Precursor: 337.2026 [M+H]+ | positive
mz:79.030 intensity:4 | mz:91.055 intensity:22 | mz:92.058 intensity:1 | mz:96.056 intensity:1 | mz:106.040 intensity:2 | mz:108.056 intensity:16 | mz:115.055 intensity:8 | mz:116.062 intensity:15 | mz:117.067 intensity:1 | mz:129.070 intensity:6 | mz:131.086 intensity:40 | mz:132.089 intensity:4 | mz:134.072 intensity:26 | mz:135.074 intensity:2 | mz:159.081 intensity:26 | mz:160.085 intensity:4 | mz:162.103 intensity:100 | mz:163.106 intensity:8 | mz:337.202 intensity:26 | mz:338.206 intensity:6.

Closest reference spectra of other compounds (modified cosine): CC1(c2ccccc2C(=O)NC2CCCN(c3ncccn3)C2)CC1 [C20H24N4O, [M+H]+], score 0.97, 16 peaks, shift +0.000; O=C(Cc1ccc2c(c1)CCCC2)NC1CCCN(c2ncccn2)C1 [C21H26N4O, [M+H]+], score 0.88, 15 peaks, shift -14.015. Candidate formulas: C20H24N4O (+0.9 ppm), C17H33FOS2 (-1.1 ppm), C13H29N4O4P (+8.0 ppm); 27 CHNOPSFCl formulas within 10 ppm. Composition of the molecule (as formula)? C20H24N4O. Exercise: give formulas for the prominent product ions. 162.103 C9H12N3+, 159.081 C11H11O+, 131.086 C10H11+. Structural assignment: C1CC1c1ccc(C)cc1C(=O)NC1CCCN(c2ncccn2)C1. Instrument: Bruker timsTOF Pro 2. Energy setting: stepped 20/40/60 eV. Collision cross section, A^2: 181.6.
